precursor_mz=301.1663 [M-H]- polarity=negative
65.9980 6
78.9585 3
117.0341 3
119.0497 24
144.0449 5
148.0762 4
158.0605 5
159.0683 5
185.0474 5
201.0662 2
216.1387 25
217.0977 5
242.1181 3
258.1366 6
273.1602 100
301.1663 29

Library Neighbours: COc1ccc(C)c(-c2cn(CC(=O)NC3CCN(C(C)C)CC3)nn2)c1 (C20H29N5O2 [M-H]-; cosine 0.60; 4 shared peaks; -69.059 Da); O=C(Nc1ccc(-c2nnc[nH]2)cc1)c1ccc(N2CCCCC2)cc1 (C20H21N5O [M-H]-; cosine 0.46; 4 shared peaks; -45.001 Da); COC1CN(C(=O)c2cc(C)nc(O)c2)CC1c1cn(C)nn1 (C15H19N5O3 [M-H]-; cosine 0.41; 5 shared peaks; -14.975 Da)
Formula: C16H22N4O2
Fragments: 158.0605 C10H8NO-; 148.0762 C9H10NO-; 144.0449 C9H6NO-; 119.0497 C8H7O-
Smiles: CC(c1cccc(O)c1)N(C)C(=O)c1cn(C(C)(C)C)nn1
Instrument: Orbitrap ID-X
Collision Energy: merged NCE 20/30/60
